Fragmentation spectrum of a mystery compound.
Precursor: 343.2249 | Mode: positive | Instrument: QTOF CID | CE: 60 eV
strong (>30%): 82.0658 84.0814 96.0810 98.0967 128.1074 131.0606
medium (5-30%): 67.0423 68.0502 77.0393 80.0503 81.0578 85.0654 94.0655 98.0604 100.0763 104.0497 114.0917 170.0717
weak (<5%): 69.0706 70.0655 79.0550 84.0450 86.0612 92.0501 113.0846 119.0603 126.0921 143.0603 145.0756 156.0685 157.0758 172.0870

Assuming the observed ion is [M+H]+, M is 343.2249 - 1.0073 = 342.2176 Da.
My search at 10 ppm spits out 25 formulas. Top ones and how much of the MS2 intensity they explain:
C15H27FN6O2 -1.0 ppm, 44%
C18H26N6O +2.4 ppm, 53%
C16H31N4O2P -2.5 ppm, 50%
Tie-break: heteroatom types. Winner C18H26N6O (+2.4 ppm, RDBE 9); runner-up C16H31N4O2P needs more element kinds.
Assign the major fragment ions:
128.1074 C7H14NO+, loss of C11H13N5
114.0917 C6H12NO+, loss of C12H15N5
98.0967 C6H12N+, loss of C12H15N5O
96.0810 C6H10N+, loss of C12H17N5O
94.0655 C6H8N+, loss of C12H19N5O
84.0814 C5H10N+, loss of C13H17N5O
82.0658 C5H8N+, loss of C13H19N5O
81.0578 C5H7N+, loss of C13H20N5O
77.0393 C6H5+, loss of C12H22N6O; phenyl
Substructure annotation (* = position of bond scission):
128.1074 *CC1CC(OC)CN1C*
98.0967 *C(*)CN1CCCC1
96.0810 *C(*)CN1CCCC1
94.0655 *C(*)CN1CCCC1
Structure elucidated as COC1CC(CN2CCCC2)N(Cc2nnnn2-c2ccccc2)C1; its formula is C18H26N6O.
The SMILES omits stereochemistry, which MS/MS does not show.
